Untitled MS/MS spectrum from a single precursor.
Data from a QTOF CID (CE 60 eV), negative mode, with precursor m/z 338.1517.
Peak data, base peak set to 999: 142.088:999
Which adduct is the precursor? [M-H]-
Mass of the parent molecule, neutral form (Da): 339.1583
Formula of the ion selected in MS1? C19H20N3O3-
Assign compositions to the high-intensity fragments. 142.088 C7H12NO2-
Propose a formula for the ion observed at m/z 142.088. C7H12NO2-
For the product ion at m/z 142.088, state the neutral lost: C12H8N2O
Q: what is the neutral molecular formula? C19H21N3O3
Sum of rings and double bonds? 11
Which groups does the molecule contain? carboxylic acid; urea; benzene ring; pyridine; piperidine
Which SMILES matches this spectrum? O=C(O)CC1CCCN(C(=O)Nc2ccnc(-c3ccccc3)c2)C1
Putative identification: 2-{1-[(2-phenylpyridin-4-yl)carbamoyl]piperidin-3-yl}acetic acid
